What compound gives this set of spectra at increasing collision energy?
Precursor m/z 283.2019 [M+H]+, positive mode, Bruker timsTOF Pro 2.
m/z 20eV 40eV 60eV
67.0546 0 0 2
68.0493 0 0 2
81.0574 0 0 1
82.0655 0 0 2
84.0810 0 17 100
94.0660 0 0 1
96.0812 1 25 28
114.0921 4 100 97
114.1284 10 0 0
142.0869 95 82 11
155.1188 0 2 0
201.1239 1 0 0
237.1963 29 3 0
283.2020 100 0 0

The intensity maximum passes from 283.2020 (C15H27N2O3+) at low energy to 84.0810 (C5H10N+) at high energy.
Fragment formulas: 237.1963 C14H25N2O+; 142.0869 C7H12NO2+; 114.1284 C7H16N+; 114.0921 C6H12NO+; 96.0812 C6H10N+; 84.0810 C5H10N+. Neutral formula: C15H26N2O3. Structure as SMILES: CN(C(=O)CN1CCCCC1C(=O)O)C1CCCCC1. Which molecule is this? 1-{[cyclohexyl(methyl)carbamoyl]methyl}piperidine-2-carboxylic acid.
